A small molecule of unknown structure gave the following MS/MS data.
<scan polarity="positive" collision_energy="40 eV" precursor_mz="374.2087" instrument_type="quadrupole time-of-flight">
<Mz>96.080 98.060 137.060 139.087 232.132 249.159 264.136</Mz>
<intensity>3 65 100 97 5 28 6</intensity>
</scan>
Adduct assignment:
[M+H]+
Give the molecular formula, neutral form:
C20H27N3O4
Which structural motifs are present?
amide, lactam, piperidine, piperazine, furan
SMILES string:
CCc1oc(C(=O)N2CC3CCC2CN3C(=O)C2CCCC(=O)N2)cc1C
